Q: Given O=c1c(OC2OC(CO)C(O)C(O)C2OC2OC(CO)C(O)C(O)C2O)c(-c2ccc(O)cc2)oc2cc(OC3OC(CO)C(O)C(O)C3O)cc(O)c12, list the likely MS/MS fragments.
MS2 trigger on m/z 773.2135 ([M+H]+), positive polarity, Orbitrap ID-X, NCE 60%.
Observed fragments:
69.0330(3) C4H5O+
85.0279(7) C4H5O2+
97.0279(3) C5H5O2+
153.0177(3) C7H5O4+
287.0549(100) C15H11O6+
